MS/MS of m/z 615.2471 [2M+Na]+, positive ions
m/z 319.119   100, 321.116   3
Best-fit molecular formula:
C15H21ClN2O2
DBE:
6
Instrument:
Bruker timsTOF Pro 2
Which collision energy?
20 eV
CCS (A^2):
233.6
